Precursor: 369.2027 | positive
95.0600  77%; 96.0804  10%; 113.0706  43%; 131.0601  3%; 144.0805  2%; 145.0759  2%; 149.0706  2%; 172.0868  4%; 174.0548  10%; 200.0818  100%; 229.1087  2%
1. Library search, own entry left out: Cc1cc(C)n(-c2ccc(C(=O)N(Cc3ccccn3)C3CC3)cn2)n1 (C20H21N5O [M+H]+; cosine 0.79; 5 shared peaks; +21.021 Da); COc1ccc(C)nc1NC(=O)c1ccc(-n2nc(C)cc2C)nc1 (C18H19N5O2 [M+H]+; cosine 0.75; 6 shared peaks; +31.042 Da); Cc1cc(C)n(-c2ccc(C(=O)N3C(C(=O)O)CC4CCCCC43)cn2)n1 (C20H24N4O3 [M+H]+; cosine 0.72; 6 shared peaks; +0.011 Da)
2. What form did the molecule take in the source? [M+H]+
3. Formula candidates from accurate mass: C15H29FN2O7 (-1.2 ppm), C19H24N6O2 (-1.8 ppm), C13H30Cl2N8 (-4.4 ppm); 31 CHNOPSFCl formulas within 5 ppm
4. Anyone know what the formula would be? C19H24N6O2
5. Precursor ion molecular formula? C19H25N6O2+
6. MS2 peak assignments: 200.0818 C11H10N3O+; 172.0868 C10H10N3+; 113.0706 C5H9N2O+; 96.0804 C6H10N+; 95.0600 C5H7N2+
7. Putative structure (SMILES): Cc1cc(C)n(-c2ccc(C(=O)N3CCC(N4CCNC4=O)CC3)cn2)n1
8. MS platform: Orbitrap ID-X
9. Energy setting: NCE 60%
